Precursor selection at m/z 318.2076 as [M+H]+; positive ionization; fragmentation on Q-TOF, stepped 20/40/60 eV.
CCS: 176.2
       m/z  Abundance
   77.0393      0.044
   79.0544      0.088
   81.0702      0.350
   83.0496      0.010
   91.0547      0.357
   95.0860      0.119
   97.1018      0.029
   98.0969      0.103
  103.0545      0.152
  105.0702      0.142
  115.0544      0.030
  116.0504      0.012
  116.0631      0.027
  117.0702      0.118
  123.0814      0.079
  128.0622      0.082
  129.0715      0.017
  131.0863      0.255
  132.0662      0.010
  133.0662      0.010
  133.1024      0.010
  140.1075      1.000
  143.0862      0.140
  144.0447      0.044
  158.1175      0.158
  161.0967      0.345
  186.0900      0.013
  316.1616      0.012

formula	C19H27NO3
smiles	O=C(CC1(O)CCCCC1)NC1(c2ccccc2)CCOCC1
